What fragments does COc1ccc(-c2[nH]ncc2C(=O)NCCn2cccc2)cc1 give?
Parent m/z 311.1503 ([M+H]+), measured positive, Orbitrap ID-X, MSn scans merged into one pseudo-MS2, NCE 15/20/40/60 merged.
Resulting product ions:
mz,intensity
76.0307,64
77.0385,74
103.0416,81
146.0600,283
158.0474,163
174.0551,230
186.0425,93
201.0659,999
